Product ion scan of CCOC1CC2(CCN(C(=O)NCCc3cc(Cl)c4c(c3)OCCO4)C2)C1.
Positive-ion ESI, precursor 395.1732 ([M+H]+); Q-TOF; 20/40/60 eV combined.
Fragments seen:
• 395.1745 — 100
• 182.1183 — 13
• 156.1391 — 10
• 136.0765 — 42
• 107.0499 — 9
• 93.0708 — 20
• 91.0550 — 12
• 77.0395 — 13
Ion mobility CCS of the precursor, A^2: 194.7
